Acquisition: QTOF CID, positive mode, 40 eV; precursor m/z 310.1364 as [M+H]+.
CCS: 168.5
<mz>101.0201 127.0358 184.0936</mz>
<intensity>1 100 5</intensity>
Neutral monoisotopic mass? 309.1289. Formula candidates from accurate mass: C15H17F2N3O2 (+0.8 ppm), C9H20ClN7O3 (-8.1 ppm), C13H16F5N3 (+8.7 ppm); 31 CHNOPSFCl formulas within 10 ppm. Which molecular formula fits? C15H17F2N3O2. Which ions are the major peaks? 184.0936 C10H12F2N+, 127.0358 C7H5F2+. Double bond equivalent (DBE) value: 8. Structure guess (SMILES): Cc1cc(NC(=O)C(C)N(C)Cc2ccc(F)cc2F)on1.
